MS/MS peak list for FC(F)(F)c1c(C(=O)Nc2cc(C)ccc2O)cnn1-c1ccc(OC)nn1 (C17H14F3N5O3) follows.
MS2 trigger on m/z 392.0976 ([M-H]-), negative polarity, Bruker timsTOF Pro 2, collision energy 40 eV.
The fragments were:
81.0208 15
109.0272 11
148.0402 100
152.0191 9
158.0265 8
172.0256 9
173.0086 16
186.0277 28
199.0239 7
200.0294 17
239.0198 15
243.0502 49
CCS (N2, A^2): 197.2
